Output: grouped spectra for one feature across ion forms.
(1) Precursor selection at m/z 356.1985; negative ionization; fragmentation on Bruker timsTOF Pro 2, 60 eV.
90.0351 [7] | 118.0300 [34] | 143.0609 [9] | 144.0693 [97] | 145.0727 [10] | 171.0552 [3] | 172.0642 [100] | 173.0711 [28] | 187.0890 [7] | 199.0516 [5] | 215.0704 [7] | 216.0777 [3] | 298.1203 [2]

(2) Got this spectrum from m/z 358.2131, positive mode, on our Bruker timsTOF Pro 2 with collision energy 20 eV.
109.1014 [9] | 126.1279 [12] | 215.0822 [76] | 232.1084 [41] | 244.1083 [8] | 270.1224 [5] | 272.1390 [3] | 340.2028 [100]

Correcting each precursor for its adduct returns 357.2058 from 356.1985 as [M-H]-; 357.2058 from 358.2131 as [M+H]+.
Question: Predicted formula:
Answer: C20H27N3O3
Question: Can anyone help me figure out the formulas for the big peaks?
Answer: from the [M+H]+ precursor, 340.2028 C20H26N3O2+; 232.1084 C12H14N3O2+; 215.0822 C12H11N2O2+; 126.1279 C8H16N+; 109.1014 C8H13+
Question: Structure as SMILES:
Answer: COc1cccc(-c2nc(C(=O)NCC3(C(O)C(C)C)CC3)c(C)[nH]2)c1
